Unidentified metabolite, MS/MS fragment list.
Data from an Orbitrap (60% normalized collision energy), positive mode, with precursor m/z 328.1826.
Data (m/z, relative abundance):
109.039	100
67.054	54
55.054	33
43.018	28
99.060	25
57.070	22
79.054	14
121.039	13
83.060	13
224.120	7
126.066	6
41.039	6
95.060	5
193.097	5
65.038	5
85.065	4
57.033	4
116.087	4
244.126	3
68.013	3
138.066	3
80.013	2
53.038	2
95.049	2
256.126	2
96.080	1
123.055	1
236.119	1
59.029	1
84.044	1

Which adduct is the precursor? [M+H]+
So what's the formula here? C16H23F2N3O2
Deduced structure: Cc1c(C(=O)NC2CCC(F)(F)CC2)cnn1C1CCOCC1
